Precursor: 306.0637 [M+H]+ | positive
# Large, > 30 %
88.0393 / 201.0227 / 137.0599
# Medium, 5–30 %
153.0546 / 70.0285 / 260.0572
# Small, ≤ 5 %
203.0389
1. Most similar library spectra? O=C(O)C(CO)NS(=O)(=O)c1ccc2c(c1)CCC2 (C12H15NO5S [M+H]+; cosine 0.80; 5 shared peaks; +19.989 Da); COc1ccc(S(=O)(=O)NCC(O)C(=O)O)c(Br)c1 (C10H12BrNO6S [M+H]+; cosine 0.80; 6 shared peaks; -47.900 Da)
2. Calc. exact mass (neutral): 305.0569
3. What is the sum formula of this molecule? C11H15NO7S
4. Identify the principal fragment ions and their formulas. 260.0572 C10H14NO5S+; 201.0227 C8H9O4S+; 137.0599 C8H9O2+; 88.0393 C3H6NO2+; 70.0285 C3H4NO+
5. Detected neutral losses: CH2O2 (formic acid (or H2O + CO)) to 260.0572
6. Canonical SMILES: COc1ccc(S(=O)(=O)NC(CO)C(=O)O)cc1OC
7. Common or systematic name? 2-(3,4-dimethoxybenzenesulfonamido)-3-hydroxypropanoic acid
8. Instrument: Bruker timsTOF Pro 2
9. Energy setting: 20 eV
10. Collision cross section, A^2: 172.4
